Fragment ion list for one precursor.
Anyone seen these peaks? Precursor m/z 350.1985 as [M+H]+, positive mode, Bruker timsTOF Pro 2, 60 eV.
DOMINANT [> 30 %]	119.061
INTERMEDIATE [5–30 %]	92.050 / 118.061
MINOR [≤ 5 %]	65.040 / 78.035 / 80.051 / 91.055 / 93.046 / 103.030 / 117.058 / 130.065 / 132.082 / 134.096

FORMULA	C20H23N5O
SMILES	Cn1cc(CNCC2CC(=O)N(C3CC3)C2c2cccnc2)cc1C#N
